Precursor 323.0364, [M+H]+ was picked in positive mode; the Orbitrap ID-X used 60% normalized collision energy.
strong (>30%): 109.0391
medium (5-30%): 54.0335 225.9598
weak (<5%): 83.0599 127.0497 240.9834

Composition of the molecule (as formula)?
C13H11ClN4O2S
Precursor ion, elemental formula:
C13H12ClN4O2S+
What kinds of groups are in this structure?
amide, methoxy, benzene ring, pyrazole, thiazole, aryl chloride
Give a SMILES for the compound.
COc1ccc(Cl)c2sc(NC(=O)c3ccnn3C)nc12
